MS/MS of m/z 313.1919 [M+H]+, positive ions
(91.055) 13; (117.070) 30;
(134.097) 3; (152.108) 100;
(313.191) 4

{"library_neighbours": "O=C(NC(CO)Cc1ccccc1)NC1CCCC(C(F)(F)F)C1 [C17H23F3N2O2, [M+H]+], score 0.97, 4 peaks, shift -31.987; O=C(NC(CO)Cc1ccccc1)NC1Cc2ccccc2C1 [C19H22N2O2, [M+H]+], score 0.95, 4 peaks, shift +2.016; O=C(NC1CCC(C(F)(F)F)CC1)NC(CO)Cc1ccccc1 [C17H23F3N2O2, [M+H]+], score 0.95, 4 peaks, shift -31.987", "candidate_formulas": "C16H25FN2O3 (-1.0 ppm), C19H24N2O2 (+2.7 ppm), C14H25ClN6 (+5.4 ppm), C12H21FN8O (+7.6 ppm); 25 CHNOPSFCl formulas within 10 ppm", "formula": "C19H24N2O2", "precursor_ion": "C19H25N2O2+", "fragments": "152.108 C9H14NO+, 134.097 C9H12N+, 117.070 C9H9+, 91.055 C7H7+", "diagnostic_ions": "91.055 = benzyl/tropylium", "smiles": "O=C(NCCCc1ccccc1)NC(CO)Cc1ccccc1", "instrument": "Bruker timsTOF Pro 2", "collision_energy": "20 eV", "ccs": "171.7"}
